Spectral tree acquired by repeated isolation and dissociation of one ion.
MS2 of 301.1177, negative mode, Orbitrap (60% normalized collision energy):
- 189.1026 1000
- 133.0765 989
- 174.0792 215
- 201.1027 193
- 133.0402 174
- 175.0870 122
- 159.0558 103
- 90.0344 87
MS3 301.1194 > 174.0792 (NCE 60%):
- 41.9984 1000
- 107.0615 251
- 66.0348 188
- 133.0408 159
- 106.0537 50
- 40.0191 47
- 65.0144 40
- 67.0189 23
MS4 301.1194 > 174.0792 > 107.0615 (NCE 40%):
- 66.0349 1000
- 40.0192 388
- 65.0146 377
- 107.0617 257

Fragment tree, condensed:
C16H17N2O4- -(C6H7O3)-> C10H10N2O- -(C4H3O)-> C6H7N2-
adduct	[M-H]-
formula	C16H18N2O4
smiles	c1(N2CCCCC2=O)cccc(NC(=O)C2(C(=O)O)CC2)c1
